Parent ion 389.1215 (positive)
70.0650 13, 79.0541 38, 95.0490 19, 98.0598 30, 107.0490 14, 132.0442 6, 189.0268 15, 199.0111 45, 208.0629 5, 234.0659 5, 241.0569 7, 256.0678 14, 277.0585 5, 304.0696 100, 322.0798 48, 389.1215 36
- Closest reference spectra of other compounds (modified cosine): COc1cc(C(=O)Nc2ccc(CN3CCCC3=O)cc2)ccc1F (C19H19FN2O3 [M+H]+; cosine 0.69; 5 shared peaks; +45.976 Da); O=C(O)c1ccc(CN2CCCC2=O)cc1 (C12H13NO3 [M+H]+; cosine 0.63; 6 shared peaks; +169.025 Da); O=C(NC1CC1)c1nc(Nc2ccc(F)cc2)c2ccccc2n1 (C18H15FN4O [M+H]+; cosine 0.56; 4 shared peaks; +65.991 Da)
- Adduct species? [M+H]+
- Proposed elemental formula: C19H15F3N4O2
- Calculated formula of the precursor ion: C19H16F3N4O2+
- Identify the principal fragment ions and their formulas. 322.0798 C15H11F3N3O2+, 304.0696 C15H9F3N3O+, 199.0111 C8H2F3N2O+
- Fingerprint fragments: 70.0650 = pyrrolinium (proline/pyrrolidine immonium)
- Structure, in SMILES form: N#Cc1cc(C(=O)Nc2cccc(CN3CCCC3=O)c2)cnc1C(F)(F)F
- MS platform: Orbitrap ID-X
- Collision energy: NCE 20/30/60 merged
